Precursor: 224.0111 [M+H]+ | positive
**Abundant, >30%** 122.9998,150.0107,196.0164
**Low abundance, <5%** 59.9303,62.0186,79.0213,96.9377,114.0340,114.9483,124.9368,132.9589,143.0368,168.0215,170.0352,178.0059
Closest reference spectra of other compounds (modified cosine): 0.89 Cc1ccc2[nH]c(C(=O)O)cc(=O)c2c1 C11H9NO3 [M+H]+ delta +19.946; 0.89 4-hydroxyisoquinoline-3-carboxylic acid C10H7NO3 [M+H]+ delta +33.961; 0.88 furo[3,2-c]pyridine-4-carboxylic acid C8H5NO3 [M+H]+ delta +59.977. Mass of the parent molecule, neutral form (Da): 223.0036. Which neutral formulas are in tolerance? C10H6ClNO3 (+0.9 ppm), C9H6NO4P (+1.7 ppm), C8H8ClF2NS (+1.9 ppm), C11HF4N (-3.1 ppm), C5H9ClF3NOS (-3.2 ppm); 12 CHNOPSFCl formulas within 5 ppm. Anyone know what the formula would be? C10H6ClNO3. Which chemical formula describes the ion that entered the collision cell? C10H7ClNO3+. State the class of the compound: Quinolines and derivatives / Quinoline carboxylic acids. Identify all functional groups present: carboxylic acid, benzene ring, pyridine, aryl chloride. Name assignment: 7-Chlorokynurenic acid. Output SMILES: c1(Cl)ccc2c(=O)cc(C(=O)O)[nH]c2c1. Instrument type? Orbitrap ID-X. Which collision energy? NCE 60%.
